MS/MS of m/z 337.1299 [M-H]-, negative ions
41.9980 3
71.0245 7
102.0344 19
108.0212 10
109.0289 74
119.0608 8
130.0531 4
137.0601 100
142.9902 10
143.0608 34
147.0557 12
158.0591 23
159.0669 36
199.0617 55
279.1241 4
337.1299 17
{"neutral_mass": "338.1379", "formula": "C18H18N4O3", "fragments": "199.0617 C10H7N4O-, 159.0669 C8H7N4-, 158.0591 C8H6N4-, 147.0557 C8H7N2O-, 143.0608 C9H7N2-, 137.0601 C8H9O2-, 109.0289 C6H5O2-, 102.0344 C7H4N-", "smiles": "CCOc1ccccc1OCC(=O)NN=C1N=C(N)c2ccccc21", "instrument": "Orbitrap ID-X", "collision_energy": "30% (normalized)"}
